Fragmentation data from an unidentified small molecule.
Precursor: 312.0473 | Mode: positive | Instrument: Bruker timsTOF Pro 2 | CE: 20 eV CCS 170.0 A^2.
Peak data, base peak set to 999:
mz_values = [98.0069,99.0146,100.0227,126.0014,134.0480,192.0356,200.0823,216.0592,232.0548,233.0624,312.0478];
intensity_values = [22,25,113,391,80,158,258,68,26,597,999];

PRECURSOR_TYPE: [M+H]+
Mass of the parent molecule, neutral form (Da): 311.0398
Which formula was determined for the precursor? C12H14N3O3S2+
Peak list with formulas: 233.0624 C11H11N3OS+; 216.0592 C11H10N3S+; 134.0480 C7H6N2O+; 126.0014 C5H4NOS+; 100.0227 C4H6NS+
What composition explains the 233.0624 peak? C11H11N3OS+
The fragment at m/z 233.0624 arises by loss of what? CH3O2S
Which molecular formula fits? C12H13N3O3S2
Rings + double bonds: 8
Groups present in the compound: amide; aniline nitrogen; sulfonamide; benzene ring; thiazole
Resolved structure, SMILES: Cc1ncc(C(=O)Nc2ccccc2NS(C)(=O)=O)s1
